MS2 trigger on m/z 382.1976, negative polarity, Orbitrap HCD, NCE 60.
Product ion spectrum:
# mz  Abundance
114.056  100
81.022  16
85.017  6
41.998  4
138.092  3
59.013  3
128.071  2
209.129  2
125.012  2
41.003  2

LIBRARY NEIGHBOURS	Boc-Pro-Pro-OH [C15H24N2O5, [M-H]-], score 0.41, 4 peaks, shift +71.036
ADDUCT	[M-H]-
NEUTRAL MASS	383.2056
FORMULA	C18H29N3O6
DIAGNOSTIC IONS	59.013 = acetate or sugar cross-ring ion; 41.998 = cyanate
SMILES	CCCNC(=O)C1OC1C(=O)NC(C(=O)N1CCCC1C(=O)O)C(C)CC
